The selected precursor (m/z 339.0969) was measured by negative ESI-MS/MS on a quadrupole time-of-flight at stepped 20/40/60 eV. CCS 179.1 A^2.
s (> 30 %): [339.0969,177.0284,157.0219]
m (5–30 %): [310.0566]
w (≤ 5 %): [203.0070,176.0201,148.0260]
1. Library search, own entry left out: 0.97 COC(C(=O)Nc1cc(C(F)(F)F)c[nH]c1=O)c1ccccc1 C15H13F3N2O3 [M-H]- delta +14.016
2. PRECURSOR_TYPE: [M-H]-
3. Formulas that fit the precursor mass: C16H15F3N2O3 (+2.1 ppm), C22H16N2S (+2.2 ppm), C12H22Cl2N4O3 (-8.0 ppm); 90 CHNOPSFCl formulas within 10 ppm
4. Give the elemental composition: C16H15F3N2O3
5. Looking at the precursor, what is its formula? C16H14F3N2O3-
6. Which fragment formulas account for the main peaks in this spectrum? 310.0566 C14H9F3N2O3-, 203.0070 C7H2F3N2O2-, 177.0284 C6H4F3N2O-, 176.0201 C6H3F3N2O-, 157.0219 C6H3F2N2O-
7. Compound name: 2-ethoxy-N-[2-oxo-5-(trifluoromethyl)-1,2-dihydropyridin-3-yl]-2-phenylacetamide
8. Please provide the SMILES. CCOC(C(=O)Nc1cc(C(F)(F)F)c[nH]c1=O)c1ccccc1
